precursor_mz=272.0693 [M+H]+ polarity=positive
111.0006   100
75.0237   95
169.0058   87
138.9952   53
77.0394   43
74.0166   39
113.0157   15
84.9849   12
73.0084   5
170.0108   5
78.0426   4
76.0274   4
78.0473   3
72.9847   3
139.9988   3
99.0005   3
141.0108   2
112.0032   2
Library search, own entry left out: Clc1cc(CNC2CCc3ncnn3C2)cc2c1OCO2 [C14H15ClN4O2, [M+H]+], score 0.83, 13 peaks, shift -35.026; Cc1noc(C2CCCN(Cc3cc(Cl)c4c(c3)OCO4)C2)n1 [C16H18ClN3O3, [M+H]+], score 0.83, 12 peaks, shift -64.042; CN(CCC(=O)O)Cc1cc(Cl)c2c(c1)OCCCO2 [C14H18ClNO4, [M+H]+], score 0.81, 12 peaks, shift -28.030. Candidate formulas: C8H15FNO6P (-0.3 ppm), C11H6FN7O (+0.9 ppm), C13H10ClN5 (-1.7 ppm), C12H14ClNO4 (+3.3 ppm), C9H11FN5O2P (-5.2 ppm); 34 CHNOPSFCl formulas within 10 ppm. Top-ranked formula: C12H14ClNO4. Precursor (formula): C12H15ClNO4+. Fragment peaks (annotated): 169.0058 C8H6ClO2+; 111.0006 C6H4Cl+; 75.0237 C6H3+. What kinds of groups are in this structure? carboxylic acid, tertiary amine, benzene ring, aryl chloride. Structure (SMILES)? CN(CCC(=O)O)Cc1cc(Cl)c2c(c1)OCO2. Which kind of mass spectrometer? Bruker timsTOF Pro 2. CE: 60 eV. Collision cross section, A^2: 159.6.
